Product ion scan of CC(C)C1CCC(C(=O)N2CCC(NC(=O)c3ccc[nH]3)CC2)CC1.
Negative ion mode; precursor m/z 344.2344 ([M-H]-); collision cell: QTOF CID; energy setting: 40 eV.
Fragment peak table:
66.035 50 C4H4N-
109.041 73 C5H5N2O-
147.093 8 C9H11N2-
163.088 88 C9H11N2O-
168.140 63 C10H18NO-
175.088 47 C10H11N2O-
192.114 100 C10H14N3O-
344.235 92 C20H30N3O2-
CCS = 203.4
